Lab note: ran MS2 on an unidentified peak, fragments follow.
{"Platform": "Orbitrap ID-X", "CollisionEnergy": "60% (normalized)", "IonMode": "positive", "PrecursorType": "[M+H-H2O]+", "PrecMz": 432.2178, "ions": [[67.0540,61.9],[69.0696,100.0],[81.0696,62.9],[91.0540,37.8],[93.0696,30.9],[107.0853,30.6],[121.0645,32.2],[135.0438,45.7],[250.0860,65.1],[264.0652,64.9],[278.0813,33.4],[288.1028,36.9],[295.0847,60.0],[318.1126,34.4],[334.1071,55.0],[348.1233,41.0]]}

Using [M+H-H2O]+, the arithmetic 432.2178 + 17.0033 gives 449.2211 Da for M.
62 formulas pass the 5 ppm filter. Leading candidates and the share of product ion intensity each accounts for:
C21H37Cl2N3O3 -0.2 ppm, 84%
C20H31N7O3S +0.4 ppm, 100%
C27H31NO5 +1.9 ppm, 100%
C17H29F2N7O5 +2.8 ppm, 84%
Rather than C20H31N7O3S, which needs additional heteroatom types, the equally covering C27H31NO5 is selected (+1.9 ppm, RDBE 13).
Peak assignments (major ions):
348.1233 C21H18NO4+, loss of C6H12
334.1071 C20H16NO4+, loss of C7H14
295.0847 C17H13NO4+, loss of C10H17
264.0652 C16H10NO3+, loss of C11H20O
250.0860 C16H12NO2+, loss of C11H18O2
135.0438 C8H7O2+, loss of C19H23NO2
81.0696 C6H9+, loss of C21H21NO4
69.0696 C5H9+, loss of C22H21NO4; prenyl cation
67.0540 C5H7+, loss of C22H23NO4
Verdict: COc1ccc(C2(O)c3c(ccc4c3OC(C)(CCC=C(C)C)C=C4)NC(=O)C2OC)cc1 (formula C27H31NO5).
